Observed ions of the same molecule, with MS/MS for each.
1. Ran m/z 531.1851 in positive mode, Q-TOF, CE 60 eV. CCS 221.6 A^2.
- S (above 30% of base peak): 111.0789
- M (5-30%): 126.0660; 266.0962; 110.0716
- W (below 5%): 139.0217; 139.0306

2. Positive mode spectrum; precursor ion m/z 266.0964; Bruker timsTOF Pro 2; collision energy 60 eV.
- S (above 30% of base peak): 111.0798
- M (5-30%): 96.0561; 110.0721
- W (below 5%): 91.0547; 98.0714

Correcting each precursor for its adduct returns 265.0889 from 531.1851 as [2M+H]+, 265.0891 from 266.0964 as [M+H]+.
1. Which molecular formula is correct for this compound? C12H15N3O2S
2. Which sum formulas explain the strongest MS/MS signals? from the [M+H]+ precursor, 110.0721 C5H8N3+, 96.0561 C4H6N3+, 91.0547 C7H7+
3. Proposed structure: Cc1ccc(S(=O)(=O)Cc2nnc(C)n2C)cc1
